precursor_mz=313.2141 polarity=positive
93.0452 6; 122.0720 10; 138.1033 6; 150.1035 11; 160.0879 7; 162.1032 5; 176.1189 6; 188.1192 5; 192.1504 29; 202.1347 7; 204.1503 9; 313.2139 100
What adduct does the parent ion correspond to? [M+H]+. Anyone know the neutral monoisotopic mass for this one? 312.2062. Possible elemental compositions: C17H24N6 (+1.9 ppm), C13H30ClFN4O (-7.7 ppm), C16H31F3S (-9.7 ppm); 17 CHNOPSFCl formulas within 10 ppm. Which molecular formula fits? C17H24N6. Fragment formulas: 192.1504 C11H18N3+; 150.1035 C8H12N3+; 122.0720 C6H8N3+. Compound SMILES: Cc1nccnc1N1CC(c2nc(C(C)C)n[nH]2)C(C2CC2)C1. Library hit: 2-[(3R,4R)-3-cyclopropyl-4-[3-(propan-2-yl)-1H-1,2,4-triazol-5-yl]pyrrolidin-1-yl]-3-methylpyrazine. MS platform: Bruker timsTOF Pro 2. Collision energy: 20/40/60 eV combined. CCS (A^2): 176.1.
